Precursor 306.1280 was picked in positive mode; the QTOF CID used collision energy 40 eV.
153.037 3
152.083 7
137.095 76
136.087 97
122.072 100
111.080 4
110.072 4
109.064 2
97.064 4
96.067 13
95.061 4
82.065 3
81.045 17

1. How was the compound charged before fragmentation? [M+H]+
2. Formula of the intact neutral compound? C15H19N3O2S
3. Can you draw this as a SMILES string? Cc1ccc(S(=O)(=O)Cc2nnc(C3CC3)n2C)cc1C
